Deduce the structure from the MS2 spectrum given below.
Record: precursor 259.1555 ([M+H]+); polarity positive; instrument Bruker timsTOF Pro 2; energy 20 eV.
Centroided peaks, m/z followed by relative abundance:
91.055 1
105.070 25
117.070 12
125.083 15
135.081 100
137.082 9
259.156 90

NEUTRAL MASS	258.1481
PRECURSOR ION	C14H19N4O+
FRAGMENTS	137.082 C6H9N4+, 135.081 C9H11O+, 125.083 C5H9N4+, 117.070 C9H9+, 105.070 C8H9+
FORMULA	C14H18N4O
RDBE	8
GROUPS	alcohol, benzene ring
SMILES	Cc1nnc(NCc2ccc(CCO)cc2)nc1C
